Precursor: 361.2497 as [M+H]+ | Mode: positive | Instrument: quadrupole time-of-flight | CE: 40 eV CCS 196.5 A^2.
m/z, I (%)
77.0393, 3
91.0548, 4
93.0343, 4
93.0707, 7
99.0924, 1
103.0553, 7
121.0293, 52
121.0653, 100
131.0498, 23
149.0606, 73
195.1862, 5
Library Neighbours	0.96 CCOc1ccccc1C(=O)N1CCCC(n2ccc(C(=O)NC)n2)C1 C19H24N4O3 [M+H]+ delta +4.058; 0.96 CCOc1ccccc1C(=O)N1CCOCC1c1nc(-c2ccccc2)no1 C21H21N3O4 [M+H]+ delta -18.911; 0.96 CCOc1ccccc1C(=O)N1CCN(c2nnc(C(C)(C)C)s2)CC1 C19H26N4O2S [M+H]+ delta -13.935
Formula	C21H32N2O3
Fragments	149.0606 C9H9O2+; 121.0653 C8H9O+; 121.0293 C7H5O2+
Rdbe	7
Smiles	CCOc1ccccc1C(=O)N1CCN(CC(O)CC2CCCC2)CC1
